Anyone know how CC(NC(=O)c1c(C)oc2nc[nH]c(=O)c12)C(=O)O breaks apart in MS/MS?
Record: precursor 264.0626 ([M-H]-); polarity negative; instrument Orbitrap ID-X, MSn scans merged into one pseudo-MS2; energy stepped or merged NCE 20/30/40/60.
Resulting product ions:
strong (>30%): 92.9982 147.0201 175.0149 220.0725 264.0619
medium (5-30%): 41.9984 51.0239 64.0192 65.0032 76.0192 78.0349 79.0189 105.0459 149.0356 192.0415 193.0252
